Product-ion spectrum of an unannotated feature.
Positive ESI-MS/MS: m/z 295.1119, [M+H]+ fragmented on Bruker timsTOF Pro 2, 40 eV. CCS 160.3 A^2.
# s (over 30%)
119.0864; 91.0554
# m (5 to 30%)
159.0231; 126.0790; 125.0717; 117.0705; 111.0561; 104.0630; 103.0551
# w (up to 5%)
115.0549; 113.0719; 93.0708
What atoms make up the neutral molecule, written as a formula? C14H18N2O3S. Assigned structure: Cc1ccc(CCS(=O)(=O)c2ncc(CO)n2C)cc1.
